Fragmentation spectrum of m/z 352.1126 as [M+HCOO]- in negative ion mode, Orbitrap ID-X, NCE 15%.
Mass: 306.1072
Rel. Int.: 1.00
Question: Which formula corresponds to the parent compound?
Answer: C12H16F3N3O3
Question: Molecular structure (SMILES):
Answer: C(O)CC1(NC(=O)c2n[nH]c(C(F)(F)F)c2C)CCOC1
